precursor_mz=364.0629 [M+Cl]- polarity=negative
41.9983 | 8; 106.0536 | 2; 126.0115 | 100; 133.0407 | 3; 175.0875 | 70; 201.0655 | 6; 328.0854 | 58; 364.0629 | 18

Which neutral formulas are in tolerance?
C14H19NO6S (+0.6 ppm), C17H16ClN3O2 (+1.2 ppm), C8H17F5N3O3P (+2.2 ppm); 29 CHNOPSFCl formulas within 5 ppm
Which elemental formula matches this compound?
C17H16ClN3O2
Functional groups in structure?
lactam; urea; benzene ring; aryl chloride
SMILES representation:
O=C(Nc1ccc(Cl)cc1)Nc1ccc(N2CCCC2=O)cc1
MS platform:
Orbitrap ID-X, MSn scans merged into one pseudo-MS2
Energy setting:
merged NCE 15/20/40/60
